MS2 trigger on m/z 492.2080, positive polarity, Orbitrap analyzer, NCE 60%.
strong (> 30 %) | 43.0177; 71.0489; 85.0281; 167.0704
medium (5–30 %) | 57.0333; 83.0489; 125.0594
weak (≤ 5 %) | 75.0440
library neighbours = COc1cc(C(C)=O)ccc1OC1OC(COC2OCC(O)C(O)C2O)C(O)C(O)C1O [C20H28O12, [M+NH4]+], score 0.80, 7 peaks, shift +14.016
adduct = [M+NH4]+
neutral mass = 474.1737
formula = C21H30O12
precursor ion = C21H34NO12+
fragments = 167.0704 C9H11O3+, 85.0281 C4H5O2+, 71.0489 C4H7O+
class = Carbohydrates and carbohydrate conjugates
smiles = COc1cc(C(C)=O)ccc1OC1OC(COC2OC(C)C(O)C(O)C2O)C(O)C(O)C1O
